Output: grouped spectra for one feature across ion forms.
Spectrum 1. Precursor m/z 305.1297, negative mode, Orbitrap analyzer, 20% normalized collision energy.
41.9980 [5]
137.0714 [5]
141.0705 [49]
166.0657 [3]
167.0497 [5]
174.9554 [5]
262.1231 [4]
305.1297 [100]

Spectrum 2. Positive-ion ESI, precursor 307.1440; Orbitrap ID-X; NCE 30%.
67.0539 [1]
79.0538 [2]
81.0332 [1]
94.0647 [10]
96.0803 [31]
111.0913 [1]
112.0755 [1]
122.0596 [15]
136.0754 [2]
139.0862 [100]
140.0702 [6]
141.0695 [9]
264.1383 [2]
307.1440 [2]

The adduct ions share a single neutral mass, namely 306.1370 from 305.1297 as [M-H]-; 306.1367 from 307.1440 as [M+H]+.
Formula	C19H18N2O2
Fragments	from the [M-H]- precursor, 167.0497 C12H7O-, 166.0657 C12H8N-, 141.0705 C11H9-, 137.0714 C7H9N2O-, 41.9980 CNO-
Smiles	O=C(Cc1cccc2ccccc12)Nc1onc2c1CCCC2
